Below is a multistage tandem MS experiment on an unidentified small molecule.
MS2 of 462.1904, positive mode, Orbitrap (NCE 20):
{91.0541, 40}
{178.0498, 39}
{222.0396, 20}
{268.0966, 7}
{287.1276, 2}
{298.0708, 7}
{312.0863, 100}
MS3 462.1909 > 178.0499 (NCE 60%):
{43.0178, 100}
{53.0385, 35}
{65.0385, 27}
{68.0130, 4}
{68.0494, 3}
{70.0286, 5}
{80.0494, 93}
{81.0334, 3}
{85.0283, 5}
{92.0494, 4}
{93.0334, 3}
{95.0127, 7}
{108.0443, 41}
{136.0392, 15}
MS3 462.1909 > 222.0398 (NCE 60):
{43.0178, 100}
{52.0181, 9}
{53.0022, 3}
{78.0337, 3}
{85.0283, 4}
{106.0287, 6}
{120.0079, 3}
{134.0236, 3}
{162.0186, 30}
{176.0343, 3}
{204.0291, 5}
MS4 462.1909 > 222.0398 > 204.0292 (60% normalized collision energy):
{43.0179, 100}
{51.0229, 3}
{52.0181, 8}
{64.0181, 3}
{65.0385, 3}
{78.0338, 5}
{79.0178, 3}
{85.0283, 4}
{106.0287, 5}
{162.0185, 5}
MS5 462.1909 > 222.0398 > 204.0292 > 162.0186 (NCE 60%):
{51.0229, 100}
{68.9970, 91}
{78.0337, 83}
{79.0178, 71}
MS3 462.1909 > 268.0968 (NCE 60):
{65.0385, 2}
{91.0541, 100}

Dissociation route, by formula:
C27H28NO6+ -(C18H20O3)-> C9H8NO3+
C27H28NO6+ -(C17H20O)-> C10H8NO5+ -(H2O)-> C10H6NO4+ -(C2H2O)-> C8H4NO3+
C27H28NO6+ -(C11H14O3)-> C16H14NO3+
Precursor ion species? [M+H]+. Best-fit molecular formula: C27H27NO6. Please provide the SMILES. CCCCOc1ccccc1C1C(C(=O)OCc2ccccc2)=C(N)Oc2cc(C)oc(=O)c21.
